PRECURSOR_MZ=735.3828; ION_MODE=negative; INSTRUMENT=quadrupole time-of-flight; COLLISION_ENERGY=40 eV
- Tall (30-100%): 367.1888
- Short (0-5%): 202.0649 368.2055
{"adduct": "[2M-H]-", "neutral_mass": "368.1961", "formula": "C19H24N6O2", "smiles": "Cc1nc2cc(=O)[nH]n2c(C)c1CC(=O)N1CCC(Cn2cccn2)CC1"}
